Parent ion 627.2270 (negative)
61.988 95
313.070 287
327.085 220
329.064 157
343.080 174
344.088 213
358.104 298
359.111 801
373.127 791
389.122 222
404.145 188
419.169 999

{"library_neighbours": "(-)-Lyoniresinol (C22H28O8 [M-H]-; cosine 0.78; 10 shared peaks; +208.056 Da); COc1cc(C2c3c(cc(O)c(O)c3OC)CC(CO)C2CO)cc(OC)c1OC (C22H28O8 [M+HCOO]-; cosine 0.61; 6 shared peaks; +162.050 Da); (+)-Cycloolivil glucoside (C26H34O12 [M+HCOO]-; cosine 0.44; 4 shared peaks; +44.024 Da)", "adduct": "[M+HCOO]-", "candidate_formulas": "C27H35N8O3PS (-0.4 ppm), C28H38O13 (-4.2 ppm), C27H42Cl2F2N2O3S (+4.6 ppm); 297 CHNOPSFCl formulas within 5 ppm", "formula": "C28H38O13", "rdbe": "10", "class": "Lignan glycosides", "groups": "phenol; alcohol; methoxy; glycoside; benzene ring", "smiles": "COc1cc(C2c3cc(OC)c(OC4OC(CO)C(O)C(O)C4O)c(OC)c3CC(CO)C2CO)cc(OC)c1O", "instrument": "Orbitrap ID-X, MSn scans merged into one pseudo-MS2", "collision_energy": "stepped or merged NCE 15/20/40/60"}
